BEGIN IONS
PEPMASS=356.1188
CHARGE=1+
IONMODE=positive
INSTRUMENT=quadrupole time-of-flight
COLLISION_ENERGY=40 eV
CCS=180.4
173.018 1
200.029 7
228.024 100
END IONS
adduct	[M+H]+
formula	C17H17N5O2S
fragments	228.024 C11H6N3OS+; 200.029 C10H6N3S+
smiles	NC(=O)CC1CCN(C(=O)c2cnn3c(-c4cccs4)ccnc23)C1
